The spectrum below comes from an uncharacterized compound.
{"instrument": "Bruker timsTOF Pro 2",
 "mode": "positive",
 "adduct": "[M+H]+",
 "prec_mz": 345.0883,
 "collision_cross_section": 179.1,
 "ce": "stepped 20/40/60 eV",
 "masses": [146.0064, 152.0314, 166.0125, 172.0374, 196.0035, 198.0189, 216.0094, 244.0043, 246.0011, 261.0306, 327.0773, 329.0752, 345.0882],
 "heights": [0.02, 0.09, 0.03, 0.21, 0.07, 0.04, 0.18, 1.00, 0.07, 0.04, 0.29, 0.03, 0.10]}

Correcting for [M+H]+, the parent compound comes out at 345.0883 - 1.0073 = 344.0810 Da.
109 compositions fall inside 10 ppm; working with C15H15F3N2O2S (+1.1 ppm; RDBE 8).
What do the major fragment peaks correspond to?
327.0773 C15H14F3N2OS+, loss of water (H2O)
261.0306 C10H8F3N2OS+, loss of C5H8O
244.0043 C10H5F3NOS+, loss of C5H11NO
216.0094 C9H5F3NS+, loss of C6H11NO2
Likely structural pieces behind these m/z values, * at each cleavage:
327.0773 *C1(CNC(=O)c2sc3nc(C(F)(F)F)ccc3c2C)CCC1
261.0306 *NC(=O)c1sc2nc(C(F)(F)F)ccc2c1C
244.0043 *C(=O)c1sc2nc(C(F)(F)F)ccc2c1C
216.0094 *c1sc2nc(C(F)(F)F)ccc2c1C
So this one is N-[(1-hydroxycyclobutyl)methyl]-3-methyl-6-(trifluoromethyl)thieno[2,3-b]pyridine-2-carboxamide, C15H15F3N2O2S, with SMILES Cc1c(C(=O)NCC2(O)CCC2)sc2nc(C(F)(F)F)ccc12.
